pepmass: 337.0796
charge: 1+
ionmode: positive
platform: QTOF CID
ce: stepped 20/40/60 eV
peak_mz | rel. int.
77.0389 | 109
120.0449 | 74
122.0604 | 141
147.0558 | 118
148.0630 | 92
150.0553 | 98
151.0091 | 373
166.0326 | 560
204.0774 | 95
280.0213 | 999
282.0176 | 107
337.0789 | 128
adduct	[M+H]+
formula	C14H16N4O2S2
smiles	COc1ccccc1Nc1nnc(SCC(=O)NC2CC2)s1
name	N-cyclopropyl-2-({5-[(2-methoxyphenyl)amino]-1,3,4-thiadiazol-2-yl}sulfanyl)acetamide
